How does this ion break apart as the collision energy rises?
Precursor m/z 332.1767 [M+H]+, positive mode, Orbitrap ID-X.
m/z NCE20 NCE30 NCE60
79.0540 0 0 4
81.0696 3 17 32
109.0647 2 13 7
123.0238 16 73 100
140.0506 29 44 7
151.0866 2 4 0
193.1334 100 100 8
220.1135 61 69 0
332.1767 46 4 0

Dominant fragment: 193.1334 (C11H17N2O+) at low energy, 123.0238 (C7H4FO+) at high energy.
FORMULA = C18H22FN3O2
NAME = 2-FLUORO-N-{1-[3-(PROPAN-2-YL)-1,2,4-OXADIAZOL-5-YL]CYCLOHEXYL}BENZAMIDE
SMILES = CC(C)c1noc(C2(NC(=O)c3ccccc3F)CCCCC2)n1
